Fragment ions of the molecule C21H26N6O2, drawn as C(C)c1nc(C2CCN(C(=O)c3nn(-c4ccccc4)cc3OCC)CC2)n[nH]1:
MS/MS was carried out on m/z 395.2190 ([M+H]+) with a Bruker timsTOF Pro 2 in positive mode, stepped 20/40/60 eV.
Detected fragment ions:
77.0392	4 "C6H5+"
104.0501	12
132.0466	3
159.0927	3 "C10H11N2+"
160.0777	3
187.0606	46
197.0720	28 "C12H9N2O+"
215.0825	63 "C12H11N2O2+"
395.2197	100 "C21H27N6O2+"
